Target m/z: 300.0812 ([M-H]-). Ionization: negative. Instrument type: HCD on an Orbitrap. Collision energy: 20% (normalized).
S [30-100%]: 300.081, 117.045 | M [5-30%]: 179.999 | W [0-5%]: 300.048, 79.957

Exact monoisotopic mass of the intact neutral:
301.0885
Proposed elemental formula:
C15H15N3O2S
IHD?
10
Which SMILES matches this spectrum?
Cc1ccc(C)c(NS(=O)(=O)c2c[nH]c3ncccc23)c1
